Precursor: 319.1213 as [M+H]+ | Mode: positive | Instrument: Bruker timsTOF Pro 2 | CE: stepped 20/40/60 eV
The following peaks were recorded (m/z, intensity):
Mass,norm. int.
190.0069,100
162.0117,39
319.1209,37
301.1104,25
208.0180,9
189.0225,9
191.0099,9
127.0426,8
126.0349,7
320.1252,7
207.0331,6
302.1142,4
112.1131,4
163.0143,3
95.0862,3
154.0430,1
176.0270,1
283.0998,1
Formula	C17H19ClN2O2
Name	5-chloro-N-{[1-(hydroxymethyl)cyclopentyl]methyl}quinoline-8-carboxamide
Smiles	O=C(NCC1(CO)CCCC1)c1ccc(Cl)c2cccnc12
